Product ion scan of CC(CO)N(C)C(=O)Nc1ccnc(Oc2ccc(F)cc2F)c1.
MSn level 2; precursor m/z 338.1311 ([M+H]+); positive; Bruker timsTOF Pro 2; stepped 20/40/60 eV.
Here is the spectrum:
strong (>30%): 249.048 [C12H7F2N2O2+]
medium (5-30%): 90.092 [C4H12NO+] 93.045 [C5H5N2+] 119.024 [C6H3N2O+] 223.068 [C11H9F2N2O+] 338.131 [C16H18F2N3O3+]
weak (<5%): 91.030 [C5H3N2+] 224.062 [C13H7FN3+] 229.041 [C12H6FN2O2+]
Collision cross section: 178.0
